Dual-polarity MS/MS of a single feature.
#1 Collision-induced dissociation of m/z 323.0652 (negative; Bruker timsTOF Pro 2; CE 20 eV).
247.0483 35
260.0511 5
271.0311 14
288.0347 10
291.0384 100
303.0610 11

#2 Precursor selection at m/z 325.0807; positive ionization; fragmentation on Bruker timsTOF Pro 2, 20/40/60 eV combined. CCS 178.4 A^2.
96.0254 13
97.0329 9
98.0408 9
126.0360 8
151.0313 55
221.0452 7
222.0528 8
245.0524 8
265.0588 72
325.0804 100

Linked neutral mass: 324.0725 from 323.0652 as [M-H]-, 324.0734 from 325.0807 as [M+H]+
Formula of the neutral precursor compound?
C15H11F3N2O3
Formula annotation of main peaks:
from the [M-H]- precursor, 303.0610 C15H9F2N2O3-; 291.0384 C14H6F3N2O2-; 288.0347 C14H6F2N2O3-; 271.0311 C14H5F2N2O2-; 247.0483 C13H6F3N2-
What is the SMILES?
c1c(F)ccc(C(NC(=O)c2cncc(F)c2)C(=O)OC)c1F
